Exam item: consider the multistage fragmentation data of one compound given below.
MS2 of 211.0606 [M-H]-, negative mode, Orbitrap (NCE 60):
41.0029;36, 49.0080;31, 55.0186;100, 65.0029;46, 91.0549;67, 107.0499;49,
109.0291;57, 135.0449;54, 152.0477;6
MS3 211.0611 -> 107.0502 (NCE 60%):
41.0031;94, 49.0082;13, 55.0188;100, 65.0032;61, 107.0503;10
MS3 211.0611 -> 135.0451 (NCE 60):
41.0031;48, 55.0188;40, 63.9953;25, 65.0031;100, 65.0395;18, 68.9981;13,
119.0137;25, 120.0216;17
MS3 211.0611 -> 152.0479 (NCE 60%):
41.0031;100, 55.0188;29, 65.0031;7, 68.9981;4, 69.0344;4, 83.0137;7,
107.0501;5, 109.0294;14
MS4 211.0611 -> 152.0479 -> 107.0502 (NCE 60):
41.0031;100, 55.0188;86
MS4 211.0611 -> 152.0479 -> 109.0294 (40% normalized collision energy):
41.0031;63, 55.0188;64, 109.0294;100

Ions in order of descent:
C10H11O5- -(C3H4O4)-> C7H7O-
C10H11O5- -(C2H4O3)-> C8H7O2-
C10H11O5- -(C2H3O2)-> C8H8O3- -(CHO2)-> C7H7O-
C10H11O5- -(C2H3O2)-> C8H8O3- -(C2H3O)-> C6H5O2-
Formula	C10H12O5
Smiles	COc1cc(C(C)CC(=O)O)oc(=O)c1
